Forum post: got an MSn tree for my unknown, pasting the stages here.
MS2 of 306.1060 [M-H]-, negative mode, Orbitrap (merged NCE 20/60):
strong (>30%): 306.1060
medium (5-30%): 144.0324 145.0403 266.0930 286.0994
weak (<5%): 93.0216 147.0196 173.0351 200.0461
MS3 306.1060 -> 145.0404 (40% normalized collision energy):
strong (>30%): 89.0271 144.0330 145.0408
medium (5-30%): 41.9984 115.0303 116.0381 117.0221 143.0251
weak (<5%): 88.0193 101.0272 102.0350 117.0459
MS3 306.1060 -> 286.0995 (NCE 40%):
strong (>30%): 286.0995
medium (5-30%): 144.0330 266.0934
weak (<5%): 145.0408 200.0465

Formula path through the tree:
C15H14F2N3O2- -(C7H9F2NO)-> C8H5N2O-
C15H14F2N3O2- -(FH)-> C15H13FN3O2-
Question: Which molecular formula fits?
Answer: C15H15F2N3O2
Question: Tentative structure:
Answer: O=C(c1ccc2c(=O)[nH]cnc2c1)N1CCC(C(F)F)CC1
